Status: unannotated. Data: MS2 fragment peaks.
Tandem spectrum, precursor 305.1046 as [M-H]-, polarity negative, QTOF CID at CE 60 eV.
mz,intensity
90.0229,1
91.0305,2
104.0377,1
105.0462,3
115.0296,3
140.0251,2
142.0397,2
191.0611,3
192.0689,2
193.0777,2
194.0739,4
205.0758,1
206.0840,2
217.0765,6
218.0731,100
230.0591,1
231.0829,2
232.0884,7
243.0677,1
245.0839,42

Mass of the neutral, [M-H]- basis: 305.1046 + 1.0073 = 306.1119 Da
Got 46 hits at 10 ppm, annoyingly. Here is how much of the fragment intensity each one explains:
C17H14N4O2 +0.7 ppm, 100%
C9H18N6O4S +2.8 ppm, 98%
C10H11FN10O +5.7 ppm, 99%
Most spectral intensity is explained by C17H14N4O2; it sits at +0.7 ppm with RDBE 13.
Which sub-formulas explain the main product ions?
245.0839 C15H9N4-, loss of C2H4O2
232.0884 C15H10N3-, loss of C2H3NO2
191.0611 C13H7N2-, loss of C4H6N2O2
Each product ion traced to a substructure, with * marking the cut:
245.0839 *c1cnc(-c2ccccc2)nc1C=Cc1cnn(*)c1
Identified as Cn1cc(C=Cc2nc(-c3ccccc3)ncc2C(=O)O)cn1 (molecular formula C17H14N4O2).
